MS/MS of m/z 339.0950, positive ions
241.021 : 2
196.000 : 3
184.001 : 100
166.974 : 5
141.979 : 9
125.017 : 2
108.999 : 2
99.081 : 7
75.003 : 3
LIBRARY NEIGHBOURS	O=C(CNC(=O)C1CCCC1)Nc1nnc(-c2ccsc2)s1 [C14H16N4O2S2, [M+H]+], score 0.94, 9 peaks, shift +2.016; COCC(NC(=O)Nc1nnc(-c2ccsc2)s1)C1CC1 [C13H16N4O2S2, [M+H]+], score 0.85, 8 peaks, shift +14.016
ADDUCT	[M+H]+
FORMULA	C14H18N4O2S2
SMILES	CC(C)(C)CC(=O)NCC(=O)Nc1nnc(-c2ccsc2)s1
NAME	3,3-dimethyl-N-({[5-(thiophen-3-yl)-1,3,4-thiadiazol-2-yl]carbamoyl}methyl)butanamide
INSTRUMENT	Bruker timsTOF Pro 2
COLLISION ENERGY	40 eV
CCS	183.4
